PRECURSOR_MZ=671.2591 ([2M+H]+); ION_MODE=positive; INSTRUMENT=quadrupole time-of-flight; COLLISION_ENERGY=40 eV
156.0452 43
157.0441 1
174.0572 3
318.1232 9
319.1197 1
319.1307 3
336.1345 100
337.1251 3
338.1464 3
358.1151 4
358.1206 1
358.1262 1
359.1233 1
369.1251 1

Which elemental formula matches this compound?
C19H17N3O3
Label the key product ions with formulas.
336.1345 C19H18N3O3+, 318.1232 C19H16N3O2+, 156.0452 C10H6NO+
Key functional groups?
amide, benzene ring, pyridine
Which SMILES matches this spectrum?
c12ncccc1cccc2C(=O)Nc1ccc(OCCC(N)=O)cc1
Putative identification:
N-[4-(2-carbamoylethoxy)phenyl]quinoline-8-carboxamide
